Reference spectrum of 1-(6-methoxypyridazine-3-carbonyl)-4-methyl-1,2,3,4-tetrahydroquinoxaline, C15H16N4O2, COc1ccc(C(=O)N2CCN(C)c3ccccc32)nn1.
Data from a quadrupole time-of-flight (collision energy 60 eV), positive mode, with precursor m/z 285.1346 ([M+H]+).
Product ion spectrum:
masses = { 77.039, 81.045, 91.054, 92.050, 104.050, 106.066, 109.040, 118.065, 119.062, 120.081, 131.061, 132.068, 133.077, 146.084, 147.092, 148.100 };
heights = { 5, 4, 4, 23, 4, 13, 4, 10, 12, 7, 10, 13, 100, 11, 62, 33 };
ann = ["C6H5+", "C4H5N2+", "C7H7+", "C6H6N+", "C7H6N+", "C7H8N+", "C5H5N2O+", "C8H8N+", "C7H7N2+", "C8H10N+", "C8H7N2+", "C8H8N2+", "C8H9N2+", "C9H10N2+", "C9H11N2+", "C9H12N2+"]
